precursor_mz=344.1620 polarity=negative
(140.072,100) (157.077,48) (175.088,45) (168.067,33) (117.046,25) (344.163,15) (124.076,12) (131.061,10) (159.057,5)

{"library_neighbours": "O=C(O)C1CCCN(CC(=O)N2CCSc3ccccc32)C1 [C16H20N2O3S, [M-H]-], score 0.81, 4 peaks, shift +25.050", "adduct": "[M-H]-", "candidate_formulas": "C18H23N3O4 (+1.2 ppm), C11H20F5N7 (-2.2 ppm), C14H29ClFNO5 (-7.4 ppm); 48 CHNOPSFCl formulas within 10 ppm", "formula": "C18H23N3O4", "precursor_ion": "C18H22N3O4-", "fragments": "175.088 C10H11N2O-, 168.067 C8H10NO3-, 159.057 C9H7N2O-, 157.077 C10H9N2-, 140.072 C7H10NO2-, 131.061 C8H7N2-, 124.076 C7H10NO-, 117.046 C7H5N2-", "smiles": "CC1(C)C(=O)Nc2ccccc2N1C(=O)CN1CCCC(C(=O)O)C1", "name": "1-[2-(2,2-dimethyl-3-oxo-1,2,3,4-tetrahydroquinoxalin-1-yl)-2-oxoethyl]piperidine-3-carboxylic acid", "instrument": "Bruker timsTOF Pro 2", "collision_energy": "stepped 20/40/60 eV", "ccs": "172.9"}
